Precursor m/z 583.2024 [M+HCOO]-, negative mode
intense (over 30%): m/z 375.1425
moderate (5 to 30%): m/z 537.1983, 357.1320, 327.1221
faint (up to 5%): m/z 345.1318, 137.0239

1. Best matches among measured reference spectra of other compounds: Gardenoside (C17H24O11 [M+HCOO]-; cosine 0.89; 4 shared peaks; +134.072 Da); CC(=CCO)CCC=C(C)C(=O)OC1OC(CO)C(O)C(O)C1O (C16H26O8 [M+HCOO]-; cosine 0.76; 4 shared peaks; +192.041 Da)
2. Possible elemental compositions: C26H34O12 (-1.5 ppm), C17H36FN4O12P (-1.7 ppm), C26H36ClF4O3P (+2.8 ppm), C24H41ClFN2O2PS2 (+4.2 ppm); 228 CHNOPSFCl formulas within 5 ppm
3. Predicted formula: C26H34O12
4. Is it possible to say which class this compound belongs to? Lignans, neolignans and related compounds / Lignan glycosides
5. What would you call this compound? challenge-125
6. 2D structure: c1(C2OCC(C(O)c3ccc(O)c(OC)c3)C2CO)ccc(OC2OC(CO)C(O)C(O)C2O)c(OC)c1
7. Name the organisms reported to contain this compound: Saussurea laniceps
8. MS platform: Orbitrap ID-X
9. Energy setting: NCE 15%
